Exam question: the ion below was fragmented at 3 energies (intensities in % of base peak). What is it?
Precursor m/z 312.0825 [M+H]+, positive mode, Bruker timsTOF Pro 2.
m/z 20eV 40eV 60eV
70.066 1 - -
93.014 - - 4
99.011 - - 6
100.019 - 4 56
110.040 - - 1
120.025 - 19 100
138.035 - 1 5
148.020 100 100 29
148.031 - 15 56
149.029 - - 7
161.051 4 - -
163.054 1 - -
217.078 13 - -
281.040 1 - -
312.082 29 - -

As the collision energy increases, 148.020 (C8H3FNO+) gives way to 120.025 (C7H3FN+) as the dominant ion.
Question: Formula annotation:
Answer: C13H14FN3O3S
Question: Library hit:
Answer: 1-(3-cyano-4-fluorobenzoyl)-N-methylpyrrolidine-3-sulfonamide
Question: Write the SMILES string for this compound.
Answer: N#Cc1cc(C(=O)N2CCC(S(=O)(=O)NC)C2)ccc1F
